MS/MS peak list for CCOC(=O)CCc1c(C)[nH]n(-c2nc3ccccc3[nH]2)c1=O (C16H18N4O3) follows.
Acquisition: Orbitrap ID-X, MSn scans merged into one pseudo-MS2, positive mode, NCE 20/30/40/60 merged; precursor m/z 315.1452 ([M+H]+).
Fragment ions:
high: 227.0928 [C12H11N4O+]. mid: 158.0711; 315.1449 [C16H19N4O3+]; 132.0555; 118.0525 [C7H6N2+]; 160.0504; 210.0662 [C12H8N3O+]; 131.0603; 90.0337; 105.0446 [C6H5N2+]; 55.0178 [C3H3O+]; 96.0443 [C5H6NO+].
